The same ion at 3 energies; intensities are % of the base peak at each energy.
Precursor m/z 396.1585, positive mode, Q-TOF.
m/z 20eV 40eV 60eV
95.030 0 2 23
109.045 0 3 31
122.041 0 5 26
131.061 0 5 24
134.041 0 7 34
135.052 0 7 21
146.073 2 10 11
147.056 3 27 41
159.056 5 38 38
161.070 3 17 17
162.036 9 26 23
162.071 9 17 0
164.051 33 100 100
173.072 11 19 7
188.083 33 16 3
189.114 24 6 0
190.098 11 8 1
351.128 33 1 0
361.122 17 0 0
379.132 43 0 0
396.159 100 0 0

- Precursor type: [M+H]+
- Assign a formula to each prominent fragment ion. 379.132 C19H16FN6O2+; 361.122 C19H14FN6O+; 161.070 C9H9N2O+; 147.056 C8H7N2O+; 109.045 C7H6F+; 95.030 C6H4F+
- What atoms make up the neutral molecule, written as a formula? C19H18FN7O2
- Annotated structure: c1(N2CCN(C(=O)c3cn(-c4ccc(F)cc4)nn3)CC2)ncccc1C(N)=O
